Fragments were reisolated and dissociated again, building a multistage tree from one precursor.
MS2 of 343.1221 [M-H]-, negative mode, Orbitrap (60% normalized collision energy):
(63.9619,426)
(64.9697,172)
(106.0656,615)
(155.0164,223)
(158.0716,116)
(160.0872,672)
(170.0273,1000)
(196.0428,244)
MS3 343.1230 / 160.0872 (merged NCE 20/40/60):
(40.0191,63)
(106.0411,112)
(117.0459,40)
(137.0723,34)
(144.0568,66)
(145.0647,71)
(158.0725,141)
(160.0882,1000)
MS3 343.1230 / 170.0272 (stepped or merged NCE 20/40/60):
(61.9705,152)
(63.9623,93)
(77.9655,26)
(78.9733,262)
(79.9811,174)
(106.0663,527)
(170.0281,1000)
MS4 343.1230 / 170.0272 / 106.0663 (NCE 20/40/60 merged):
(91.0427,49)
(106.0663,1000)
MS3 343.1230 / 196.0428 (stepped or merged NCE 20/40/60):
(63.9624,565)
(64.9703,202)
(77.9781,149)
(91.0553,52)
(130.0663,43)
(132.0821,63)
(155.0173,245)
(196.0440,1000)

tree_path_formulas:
C17H19N4O2S-, minus C8H9NO2S gives C9H10N3-
C17H19N4O2S-, minus C10H11N3 gives C7H8NO2S-
C17H19N4O2S-, minus C8H9N3 gives C9H10NO2S-
Formula	C17H20N4O2S
Smiles	Cc1cccc(S(=O)(=O)NCCCc2cnc3cc(C)nn3c2)c1
